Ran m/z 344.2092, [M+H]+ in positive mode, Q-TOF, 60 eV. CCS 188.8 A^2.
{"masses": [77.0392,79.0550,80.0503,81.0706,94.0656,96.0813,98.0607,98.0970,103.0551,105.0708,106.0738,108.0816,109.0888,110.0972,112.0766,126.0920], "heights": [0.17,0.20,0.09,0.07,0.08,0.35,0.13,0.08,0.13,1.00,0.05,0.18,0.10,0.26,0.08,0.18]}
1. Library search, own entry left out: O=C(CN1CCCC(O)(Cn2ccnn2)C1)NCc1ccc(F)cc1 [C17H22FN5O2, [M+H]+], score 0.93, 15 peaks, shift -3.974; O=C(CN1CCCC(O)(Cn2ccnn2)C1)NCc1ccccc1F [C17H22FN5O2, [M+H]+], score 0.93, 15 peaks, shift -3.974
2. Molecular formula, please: C18H25N5O2
3. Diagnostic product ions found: 77.0392 = phenyl
4. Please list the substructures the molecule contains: amide; alcohol; tertiary amine; benzene ring; piperidine
5. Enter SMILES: Cc1cccc(CNC(=O)CN2CCCC(O)(Cn3ccnn3)C2)c1
